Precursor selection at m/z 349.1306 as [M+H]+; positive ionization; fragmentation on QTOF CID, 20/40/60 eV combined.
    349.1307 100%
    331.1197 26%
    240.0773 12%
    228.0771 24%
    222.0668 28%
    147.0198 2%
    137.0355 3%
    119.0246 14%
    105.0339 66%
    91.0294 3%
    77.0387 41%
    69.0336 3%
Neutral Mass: 348.1222
Candidate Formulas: C10H25ClN4O5S (-0.3 ppm), C19H16N4O3 (+3.1 ppm), C11H26ClN2O6P (+4.7 ppm), C13H24ClF3N2OS (-4.8 ppm), C12H27ClFN2O2PS (+8.6 ppm); 88 CHNOPSFCl formulas within 10 ppm
Formula: C19H16N4O3
Diagnostic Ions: 105.0339 = benzoyl; 77.0387 = phenyl
Groups: amide, benzene ring, pyridine
Smiles: C1CC1c1cc(C(=O)Nc2ccc(NC(=O)c3ccccc3)nc2)no1
